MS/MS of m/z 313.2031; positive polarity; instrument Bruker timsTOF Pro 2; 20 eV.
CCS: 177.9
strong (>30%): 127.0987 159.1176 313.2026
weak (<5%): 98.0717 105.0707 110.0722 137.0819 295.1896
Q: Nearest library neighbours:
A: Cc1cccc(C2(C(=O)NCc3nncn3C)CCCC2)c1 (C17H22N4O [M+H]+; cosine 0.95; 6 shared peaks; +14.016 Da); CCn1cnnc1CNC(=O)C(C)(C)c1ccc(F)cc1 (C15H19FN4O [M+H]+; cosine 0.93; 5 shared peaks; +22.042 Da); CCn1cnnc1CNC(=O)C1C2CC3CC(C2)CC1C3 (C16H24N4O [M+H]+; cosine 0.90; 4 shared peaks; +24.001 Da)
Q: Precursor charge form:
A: [M+H]+
Q: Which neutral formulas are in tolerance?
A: C10H26ClFN8 (+1.7 ppm), C18H24N4O (+2.6 ppm), C17H28O5 (+6.9 ppm); 19 CHNOPSFCl formulas within 10 ppm
Q: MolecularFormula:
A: C18H24N4O
Q: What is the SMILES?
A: CCn1cnnc1CNC(=O)C1(c2cccc(C)c2)CCCC1
